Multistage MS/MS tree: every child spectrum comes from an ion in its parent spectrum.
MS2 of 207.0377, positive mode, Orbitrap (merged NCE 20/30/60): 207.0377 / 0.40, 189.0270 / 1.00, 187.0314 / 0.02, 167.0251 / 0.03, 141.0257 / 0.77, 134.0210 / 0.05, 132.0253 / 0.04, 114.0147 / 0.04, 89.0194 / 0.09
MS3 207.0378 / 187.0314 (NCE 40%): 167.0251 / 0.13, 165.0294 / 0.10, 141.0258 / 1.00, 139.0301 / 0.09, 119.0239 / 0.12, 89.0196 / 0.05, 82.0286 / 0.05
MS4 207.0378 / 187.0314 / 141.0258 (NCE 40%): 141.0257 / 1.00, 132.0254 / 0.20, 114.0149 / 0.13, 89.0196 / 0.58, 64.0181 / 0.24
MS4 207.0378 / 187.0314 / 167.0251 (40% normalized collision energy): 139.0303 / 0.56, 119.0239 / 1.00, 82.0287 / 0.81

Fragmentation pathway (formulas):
C7H6F3N2O2+, minus FH gives C7H5F2N2O2+, minus CH2O2 gives C6H3F2N2+
C7H6F3N2O2+, minus FH gives C7H5F2N2O2+, minus FH gives C7H4FN2O2+
Question: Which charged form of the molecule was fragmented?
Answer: [M+H]+
Question: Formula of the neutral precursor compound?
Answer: C7H5F3N2O2
Question: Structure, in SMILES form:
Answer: Nc1nccc(C(F)(F)F)c1C(=O)O
Question: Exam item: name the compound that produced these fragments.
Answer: 2-AMINO-4-(TRIFLUOROMETHYL)NICOTINIC ACID
